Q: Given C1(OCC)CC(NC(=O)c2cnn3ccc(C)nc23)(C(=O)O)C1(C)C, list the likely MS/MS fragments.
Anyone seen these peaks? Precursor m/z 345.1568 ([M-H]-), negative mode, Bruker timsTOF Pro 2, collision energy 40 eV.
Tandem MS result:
ion 104.051: 13
ion 132.057: 100 C7H6N3-
ion 201.078: 9 C10H9N4O-
ion 255.125: 3 C14H15N4O-
CCS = 189.1
